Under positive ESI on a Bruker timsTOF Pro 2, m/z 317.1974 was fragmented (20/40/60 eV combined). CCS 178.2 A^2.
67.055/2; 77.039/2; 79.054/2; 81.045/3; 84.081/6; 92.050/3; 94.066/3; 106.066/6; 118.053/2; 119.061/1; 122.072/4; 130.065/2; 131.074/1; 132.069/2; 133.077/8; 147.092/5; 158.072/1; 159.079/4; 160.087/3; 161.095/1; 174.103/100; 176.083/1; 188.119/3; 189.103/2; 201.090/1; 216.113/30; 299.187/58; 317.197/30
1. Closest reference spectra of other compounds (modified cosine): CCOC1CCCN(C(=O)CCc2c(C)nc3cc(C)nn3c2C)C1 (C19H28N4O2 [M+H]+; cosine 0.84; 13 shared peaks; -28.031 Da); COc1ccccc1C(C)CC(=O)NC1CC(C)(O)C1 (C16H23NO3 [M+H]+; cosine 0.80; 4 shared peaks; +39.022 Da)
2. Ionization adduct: [M+H]+
3. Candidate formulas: C9H26ClFN8O (-0.3 ppm), C17H24N4O2 (+0.6 ppm), C12H27F3N4S (-2.3 ppm); 19 CHNOPSFCl formulas within 10 ppm
4. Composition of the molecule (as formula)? C17H24N4O2
5. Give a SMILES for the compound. c1c(C)nn2c(C)c(CCC(=O)NCC(O)C3CC3)c(C)nc12
